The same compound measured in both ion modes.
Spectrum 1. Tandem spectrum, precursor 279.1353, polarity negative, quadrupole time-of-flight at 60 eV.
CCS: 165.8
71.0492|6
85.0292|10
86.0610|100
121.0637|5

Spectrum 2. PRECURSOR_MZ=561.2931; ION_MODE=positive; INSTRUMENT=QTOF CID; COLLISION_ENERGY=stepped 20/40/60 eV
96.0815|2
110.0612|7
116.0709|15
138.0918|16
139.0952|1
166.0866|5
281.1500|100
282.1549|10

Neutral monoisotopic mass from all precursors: 280.1426 from 279.1353 as [M-H]-, 280.1429 from 561.2931 as [2M+H]+.
Elemental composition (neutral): C14H20N2O4. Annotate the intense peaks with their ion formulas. from the [2M+H]+ precursor, 281.1500 C14H21N2O4+, 166.0866 C9H12NO2+, 138.0918 C8H12NO+, 116.0709 C5H10NO2+, 110.0612 C6H8NO+. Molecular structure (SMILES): c1(C)onc(C)c1CC(C)C(=O)N(CC(=O)O)C1CC1.
